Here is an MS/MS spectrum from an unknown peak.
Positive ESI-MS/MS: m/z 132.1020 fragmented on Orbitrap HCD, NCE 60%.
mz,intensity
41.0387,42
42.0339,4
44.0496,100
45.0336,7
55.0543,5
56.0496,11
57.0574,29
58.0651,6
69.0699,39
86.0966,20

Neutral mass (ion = [M+H]+): 132.1020 - 1.0073 = 131.0947 Da.
Nothing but C6H13NO2 fits inside 5 ppm (+0.7 ppm off, RDBE 1).
Assign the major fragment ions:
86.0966 C5H12N+, loss of formic acid (or H2O + CO) (CH2O2); leucine/isoleucine immonium
69.0699 C5H9+, loss of CH5NO2
57.0574 C3H7N+, loss of C3H7O2
44.0496 C2H6N+, loss of C4H8O2
41.0387 C3H5+, loss of C3H9NO2
Which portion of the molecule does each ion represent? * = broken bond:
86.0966 *C(N)C(C)CC
69.0699 *C(*)C(C)CC
57.0574 *C(C)C(*)N
Matched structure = D-Isoleucine, C6H13NO2, CCC(C)C(N)C(=O)O
What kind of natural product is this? Amino acids and Peptides / Small peptides
